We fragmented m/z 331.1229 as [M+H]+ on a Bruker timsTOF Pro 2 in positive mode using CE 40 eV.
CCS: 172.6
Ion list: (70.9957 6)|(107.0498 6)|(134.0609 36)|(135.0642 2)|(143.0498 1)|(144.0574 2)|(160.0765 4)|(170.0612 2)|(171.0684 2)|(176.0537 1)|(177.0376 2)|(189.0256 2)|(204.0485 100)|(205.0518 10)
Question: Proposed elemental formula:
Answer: C16H18N4O2S
Question: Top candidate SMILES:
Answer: COc1ccccc1-c1nc(CN(C)Cc2noc(C)n2)cs1
Question: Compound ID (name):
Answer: {[2-(2-methoxyphenyl)-1,3-thiazol-4-yl]methyl}(methyl)[(5-methyl-1,2,4-oxadiazol-3-yl)methyl]amine
